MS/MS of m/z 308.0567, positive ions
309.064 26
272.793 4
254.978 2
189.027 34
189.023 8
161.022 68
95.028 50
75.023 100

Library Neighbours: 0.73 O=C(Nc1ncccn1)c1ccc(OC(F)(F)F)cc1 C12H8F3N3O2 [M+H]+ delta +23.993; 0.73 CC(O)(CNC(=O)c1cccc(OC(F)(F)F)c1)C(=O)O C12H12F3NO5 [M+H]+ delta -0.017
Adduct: [M+H-NH3]+
Candidate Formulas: C12H15F3N2O3S (+1.3 ppm), C10H17F4O5P (+3.1 ppm), C17H12N2O5 (+4.2 ppm), C8H15F3N2O8 (-6.4 ppm), C11H13N6O4P (+7.4 ppm); 86 CHNOPSFCl formulas within 10 ppm
Formula: C12H15F3N2O3S
Fragments: 161.022 C7H4F3O+; 75.023 C6H3+
Groups: primary amine, sulfonamide, benzene ring, piperidine, trifluoromethyl
Smiles: NC1CCCN(S(=O)(=O)c2cccc(OC(F)(F)F)c2)C1
Instrument: Bruker timsTOF Pro 2
Collision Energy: 40 eV
Ccs: 158.7
